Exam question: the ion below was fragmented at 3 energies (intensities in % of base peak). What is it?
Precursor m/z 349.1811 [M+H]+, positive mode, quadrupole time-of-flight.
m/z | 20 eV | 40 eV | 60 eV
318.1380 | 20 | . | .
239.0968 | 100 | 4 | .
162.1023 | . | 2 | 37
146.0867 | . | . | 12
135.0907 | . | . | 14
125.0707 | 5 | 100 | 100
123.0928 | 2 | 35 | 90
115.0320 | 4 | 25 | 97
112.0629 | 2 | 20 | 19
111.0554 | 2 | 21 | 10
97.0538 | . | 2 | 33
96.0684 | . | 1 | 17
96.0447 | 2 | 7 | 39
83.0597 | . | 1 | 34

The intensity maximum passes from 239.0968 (C10H15N4OS+) at low energy to 125.0707 (C6H9N2O+) at high energy.
Fragments: 318.1380 C15H20N5OS+; 239.0968 C10H15N4OS+; 162.1023 C9H12N3+; 135.0907 C8H11N2+; 125.0707 C6H9N2O+; 123.0928 C7H11N2+; 115.0320 C4H7N2S+; 111.0554 C5H7N2O+
Formula: C16H24N6OS
Smiles: CCc1nnc(CNC2CC(=O)N(C)C2c2c(C)nn(C)c2C)s1
